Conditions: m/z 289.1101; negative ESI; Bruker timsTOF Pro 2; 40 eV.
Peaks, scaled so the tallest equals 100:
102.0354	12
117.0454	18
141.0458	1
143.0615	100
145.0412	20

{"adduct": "[M-H]-", "neutral_mass": "290.1168", "candidate_formulas": "C17H14N4O (+2.1 ppm), C9H18N6O3S (+4.4 ppm), C14H20F2O2S (+7.5 ppm), C13H20ClFN2O2 (-8.1 ppm), C14H24ClO2P (-9.9 ppm); 31 CHNOPSFCl formulas within 10 ppm", "formula": "C17H14N4O", "fragments": "145.0412 C8H5N2O-, 143.0615 C9H7N2-, 117.0454 C7H5N2-, 102.0354 C7H4N-", "smiles": "CC(NC(=O)c1ccc(C#N)cc1)c1nc2ccccc2[nH]1"}
